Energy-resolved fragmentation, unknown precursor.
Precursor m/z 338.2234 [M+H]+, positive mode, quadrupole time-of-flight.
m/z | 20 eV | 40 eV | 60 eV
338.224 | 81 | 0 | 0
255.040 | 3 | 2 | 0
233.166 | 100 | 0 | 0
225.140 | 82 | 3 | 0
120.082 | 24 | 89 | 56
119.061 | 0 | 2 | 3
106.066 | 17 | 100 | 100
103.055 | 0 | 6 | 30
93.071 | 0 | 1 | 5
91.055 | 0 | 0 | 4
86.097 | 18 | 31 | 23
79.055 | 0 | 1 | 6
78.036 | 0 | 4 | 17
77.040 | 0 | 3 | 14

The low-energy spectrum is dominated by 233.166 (C14H21N2O+), the high-energy spectrum by 106.066 (C7H8N+).
{"fragments": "233.166 C14H21N2O+; 225.140 C15H17N2+; 120.082 C8H10N+; 106.066 C7H8N+; 103.055 C8H7+; 86.097 C5H12N+; 78.036 C5H4N+; 77.040 C6H5+", "formula": "C21H27N3O", "smiles": "C(c1ccccc1)C(NC(C)c1cccnc1)C(=O)N1CCCCC1"}
